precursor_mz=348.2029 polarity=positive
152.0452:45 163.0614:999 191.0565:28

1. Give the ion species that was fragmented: [M+H]+
2. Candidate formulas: C17H25N5O3 (-0.3 ppm), C12H28F3N5OS (-3.0 ppm), C14H26FN5O4 (-3.6 ppm); 13 CHNOPSFCl formulas within 5 ppm
3. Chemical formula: C17H25N5O3
4. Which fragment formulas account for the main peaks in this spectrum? 163.0614 C7H7N4O+
5. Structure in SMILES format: Cc1nn(CC(=O)NCC2CCCO2)c(=O)c2c1cnn2C(C)(C)C
6. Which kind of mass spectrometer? Orbitrap ID-X
7. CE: NCE 60
